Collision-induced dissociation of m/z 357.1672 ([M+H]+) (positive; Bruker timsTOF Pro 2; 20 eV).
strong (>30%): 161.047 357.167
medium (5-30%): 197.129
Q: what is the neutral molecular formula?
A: C17H20N6O3
Q: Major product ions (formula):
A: 197.129 C10H17N2O2+; 161.047 C7H5N4O+
Q: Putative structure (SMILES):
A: COCCn1cc(C2OCCC2C(=O)Nc2ccc3nncn3c2)cn1
